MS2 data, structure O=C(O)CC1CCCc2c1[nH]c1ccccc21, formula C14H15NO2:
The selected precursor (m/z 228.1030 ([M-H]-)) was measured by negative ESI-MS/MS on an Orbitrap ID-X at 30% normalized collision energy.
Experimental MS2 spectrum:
above 30% of base peak	184.1126 [C13H14N-]
5-30%	156.0813 [C11H10N-]; 182.0606 [C12H8NO-]; 210.0919 [C14H12NO-]; 228.1024 [C14H14NO2-]
